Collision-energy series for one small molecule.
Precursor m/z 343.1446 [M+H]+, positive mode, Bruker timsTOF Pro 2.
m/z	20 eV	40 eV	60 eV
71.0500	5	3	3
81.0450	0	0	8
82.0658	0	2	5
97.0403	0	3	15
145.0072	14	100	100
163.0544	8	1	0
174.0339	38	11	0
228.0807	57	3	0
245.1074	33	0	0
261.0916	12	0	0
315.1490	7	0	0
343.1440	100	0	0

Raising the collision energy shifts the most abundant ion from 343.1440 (C14H23N4O4S+) to 145.0072 (C4H5N2O2S+).
fragments	261.0916 C10H17N2O4S+, 245.1074 C9H17N4O2S+, 228.0807 C9H14N3O2S+, 145.0072 C4H5N2O2S+
formula	C14H22N4O4S
smiles	Cn1cc(S(=O)(=O)N2CCC(NC(=O)C3CCCO3)CC2)cn1
